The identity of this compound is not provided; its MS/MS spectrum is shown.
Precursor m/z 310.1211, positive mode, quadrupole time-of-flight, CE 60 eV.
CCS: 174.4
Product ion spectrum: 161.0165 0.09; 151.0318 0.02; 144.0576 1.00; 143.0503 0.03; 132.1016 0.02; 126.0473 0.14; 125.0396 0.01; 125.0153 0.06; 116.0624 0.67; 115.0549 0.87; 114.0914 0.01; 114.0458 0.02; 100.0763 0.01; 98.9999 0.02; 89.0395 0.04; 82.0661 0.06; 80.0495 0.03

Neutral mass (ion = [M+H]+): 310.1211 - 1.0073 = 309.1138 Da.
Mass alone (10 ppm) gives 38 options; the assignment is C16H20ClNO3, error +2.1 ppm, RDBE 7.
Peak-by-peak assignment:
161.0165 C10H6Cl+, loss of C6H15NO3
126.0473 C10H6+, loss of C6H15ClNO3
125.0153 C7H6Cl+, loss of C9H15NO3; chlorobenzyl
116.0624 C9H8+, loss of C7H13ClNO3
115.0549 C9H7+, loss of C7H14ClNO3
89.0395 C7H5+, loss of C9H16ClNO3
82.0661 C5H8N+, loss of C11H13ClO3
What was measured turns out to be COC1CC(CO)N(C(=O)C2CC2c2cccc(Cl)c2)C1, i.e. C16H20ClNO3.
